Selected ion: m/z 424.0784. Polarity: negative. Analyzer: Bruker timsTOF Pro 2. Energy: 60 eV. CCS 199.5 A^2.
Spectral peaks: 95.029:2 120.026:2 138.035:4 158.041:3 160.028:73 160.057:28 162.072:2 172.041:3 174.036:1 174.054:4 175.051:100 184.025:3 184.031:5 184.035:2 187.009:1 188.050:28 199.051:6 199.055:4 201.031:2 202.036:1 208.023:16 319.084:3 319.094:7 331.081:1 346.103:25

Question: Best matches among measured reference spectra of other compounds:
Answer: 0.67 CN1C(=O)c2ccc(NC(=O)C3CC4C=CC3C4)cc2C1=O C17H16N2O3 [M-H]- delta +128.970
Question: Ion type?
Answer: [M-H]-
Question: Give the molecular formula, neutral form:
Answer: C21H16FN3O4S
Question: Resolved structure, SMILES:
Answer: Cc1sc(=O)n(CC(=O)Nc2ccc3c(c2)C(=O)N(C)C3=O)c1-c1ccc(F)cc1
